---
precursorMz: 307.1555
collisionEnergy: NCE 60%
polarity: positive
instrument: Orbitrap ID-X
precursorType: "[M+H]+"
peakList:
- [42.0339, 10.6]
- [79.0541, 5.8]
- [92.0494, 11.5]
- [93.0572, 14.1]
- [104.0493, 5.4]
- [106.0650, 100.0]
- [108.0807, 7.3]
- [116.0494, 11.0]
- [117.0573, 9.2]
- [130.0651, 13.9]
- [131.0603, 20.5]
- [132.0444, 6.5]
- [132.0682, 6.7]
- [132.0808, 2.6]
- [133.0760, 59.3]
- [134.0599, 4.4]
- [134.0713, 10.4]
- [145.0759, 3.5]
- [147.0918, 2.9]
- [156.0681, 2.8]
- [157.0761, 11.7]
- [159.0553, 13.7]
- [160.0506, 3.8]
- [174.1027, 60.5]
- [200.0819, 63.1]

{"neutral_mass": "306.1481", "precursor_ion": "C18H19N4O+", "fragments": "200.0819 C11H10N3O+, 174.1027 C10H12N3+, 157.0761 C10H9N2+, 133.0760 C8H9N2+, 131.0603 C8H7N2+, 106.0650 C7H8N+, 93.0572 C6H7N+, 92.0494 C6H6N+", "formula": "C18H18N4O", "rdbe": "12", "groups": "urea, benzene ring, pyrazole", "smiles": "Cc1ccc(NC(=O)Nc2cc(C)nn2-c2ccccc2)cc1"}
